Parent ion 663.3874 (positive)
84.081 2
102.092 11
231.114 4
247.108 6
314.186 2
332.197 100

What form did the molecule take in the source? [2M+H]+. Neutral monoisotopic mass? 331.1896. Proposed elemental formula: C18H25N3O3. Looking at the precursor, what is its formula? C36H51N6O6+. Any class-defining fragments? 84.081 = tetrahydropyridinium (piperidine type). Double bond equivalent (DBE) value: 8. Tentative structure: c1ccc(C(=O)N2CCCCC2)cc1NC(=O)N1CCCC(O)C1. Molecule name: 3-hydroxy-N-[3-(piperidine-1-carbonyl)phenyl]piperidine-1-carboxamide. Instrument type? Bruker timsTOF Pro 2. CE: 40 eV. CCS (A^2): 248.9.
